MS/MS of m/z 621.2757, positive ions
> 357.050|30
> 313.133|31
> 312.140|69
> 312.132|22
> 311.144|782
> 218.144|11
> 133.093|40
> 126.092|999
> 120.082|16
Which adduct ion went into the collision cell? [2M+H]+
Molecular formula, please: C15H22N2O3S
What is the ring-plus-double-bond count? 6
Which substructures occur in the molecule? lactam, sulfone, aniline nitrogen, benzene ring
Tentative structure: CCS(=O)(=O)c1ccc(NC(C)CN2CCCC2=O)cc1
Which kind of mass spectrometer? Bruker timsTOF Pro 2
Collision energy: 40 eV
CCS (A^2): 233.1
